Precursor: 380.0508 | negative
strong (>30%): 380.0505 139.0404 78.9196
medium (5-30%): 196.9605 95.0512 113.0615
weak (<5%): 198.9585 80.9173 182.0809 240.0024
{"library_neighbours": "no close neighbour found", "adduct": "[M-H]-", "neutral_mass": "381.0576", "formula": "C17H20BrNO4", "diagnostic_ions": "78.9196 = bromide", "smiles": "O=C(O)CC1(CC(=O)N2CCOC(c3ccc(Br)cc3)C2)CC1", "instrument": "Bruker timsTOF Pro 2", "collision_energy": "20/40/60 eV combined", "ccs": "181.3"}
